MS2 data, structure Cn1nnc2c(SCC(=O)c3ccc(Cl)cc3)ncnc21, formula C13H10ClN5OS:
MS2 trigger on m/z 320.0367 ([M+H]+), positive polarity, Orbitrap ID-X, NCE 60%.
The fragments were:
data <- data.frame(mass_to_charge = c(111.0001, 112.0085, 124.0501, 125.0150, 129.0097, 138.9940, 139.0054, 139.0193),
  ab = c(0.05, 0.06, 0.04, 0.05, 0.27, 1.00, 0.54, 0.22),
  ann = c("C6H4Cl+", NA, NA, "C7H6Cl+", NA, "C7H4ClO+", NA, NA))
